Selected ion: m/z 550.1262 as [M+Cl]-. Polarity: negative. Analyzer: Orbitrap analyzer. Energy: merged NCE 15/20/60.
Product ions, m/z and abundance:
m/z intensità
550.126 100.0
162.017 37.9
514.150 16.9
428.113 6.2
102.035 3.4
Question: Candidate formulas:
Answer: C16H31F5N5O2PS2 (-1.7 ppm), C27H25ClF3N3O2 (-3.8 ppm), C16H27ClFN7O9 (+4.9 ppm); 207 CHNOPSFCl formulas within 5 ppm
Question: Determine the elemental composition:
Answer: C27H25ClF3N3O2
Question: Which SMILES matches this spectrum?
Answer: CC(NC(=O)C(C)(C)Oc1ccc(C(F)(F)F)cn1)C(Cc1ccc(Cl)cc1)c1cccc(C#N)c1
